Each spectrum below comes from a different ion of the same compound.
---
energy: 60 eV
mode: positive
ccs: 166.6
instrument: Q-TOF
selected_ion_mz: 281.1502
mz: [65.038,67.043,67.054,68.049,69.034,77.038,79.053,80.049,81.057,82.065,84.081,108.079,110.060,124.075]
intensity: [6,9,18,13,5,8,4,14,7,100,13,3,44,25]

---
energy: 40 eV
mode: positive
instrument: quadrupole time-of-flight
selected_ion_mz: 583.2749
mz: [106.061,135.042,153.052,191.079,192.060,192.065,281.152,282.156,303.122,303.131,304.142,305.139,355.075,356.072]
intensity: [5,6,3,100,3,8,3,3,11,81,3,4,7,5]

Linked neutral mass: 280.1429 from 281.1502 as [M+H]+; 280.1428 from 583.2749 as [2M+Na]+
What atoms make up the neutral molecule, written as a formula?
C14H20N2O4
Q: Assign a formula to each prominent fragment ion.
from the [2M+Na]+ precursor, 303.131 C14H20N2NaO4+; 191.079 C8H12N2NaO2+; 135.042 C6H8NaO2+
Can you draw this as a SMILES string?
Cc1noc(C)c1C(C)C(=O)NC(C)(C(=O)O)C1CC1
Best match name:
2-cyclopropyl-2-[2-(3,5-dimethyl-1,2-oxazol-4-yl)propanamido]propanoic acid
